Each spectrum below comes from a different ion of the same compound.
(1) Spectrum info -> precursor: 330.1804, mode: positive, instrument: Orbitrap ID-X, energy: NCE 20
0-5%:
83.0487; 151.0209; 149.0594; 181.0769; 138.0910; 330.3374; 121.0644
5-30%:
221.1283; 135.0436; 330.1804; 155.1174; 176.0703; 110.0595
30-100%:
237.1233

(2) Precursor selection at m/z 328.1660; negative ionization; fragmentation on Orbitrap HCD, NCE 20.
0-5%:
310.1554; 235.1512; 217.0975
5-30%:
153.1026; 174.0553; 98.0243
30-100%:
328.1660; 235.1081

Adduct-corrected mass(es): 329.1731 from 330.1804 as [M+H]+, 329.1733 from 328.1660 as [M-H]-.
1. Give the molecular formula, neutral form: C18H23N3O3
2. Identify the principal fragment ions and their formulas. from the [M+H]+ precursor, 237.1233 C12H17N2O3+; 221.1283 C12H17N2O2+; 176.0703 C10H10NO2+; 155.1174 C8H15N2O+; 110.0595 C6H8NO+
3. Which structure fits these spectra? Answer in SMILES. CC1(C)CC(=O)CC(=NNC(=O)CCC(=O)Nc2ccccc2)C1
